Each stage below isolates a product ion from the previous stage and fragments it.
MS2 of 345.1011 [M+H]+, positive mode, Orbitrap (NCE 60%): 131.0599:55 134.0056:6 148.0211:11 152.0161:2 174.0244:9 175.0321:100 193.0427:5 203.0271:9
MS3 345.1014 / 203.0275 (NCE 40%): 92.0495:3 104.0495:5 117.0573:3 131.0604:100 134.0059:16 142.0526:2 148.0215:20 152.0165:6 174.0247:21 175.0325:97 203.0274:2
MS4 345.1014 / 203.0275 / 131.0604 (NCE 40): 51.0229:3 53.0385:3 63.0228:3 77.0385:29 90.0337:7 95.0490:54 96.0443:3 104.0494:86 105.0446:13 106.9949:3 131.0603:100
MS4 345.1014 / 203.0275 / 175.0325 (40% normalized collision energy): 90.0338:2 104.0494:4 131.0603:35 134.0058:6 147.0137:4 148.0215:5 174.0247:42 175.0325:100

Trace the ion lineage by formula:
C16H17N4O3S+, minus C6H10N2O2 gives C10H7N2OS+, minus C2OS gives C8H7N2+
C16H17N4O3S+, minus C6H10N2O2 gives C10H7N2OS+, minus CO gives C9H7N2S+
Chemical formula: C16H16N4O3S
SMILES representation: c1cc(Nc2nccs2)cc(C(=O)N(CC)C2CC(=O)NC2=O)c1
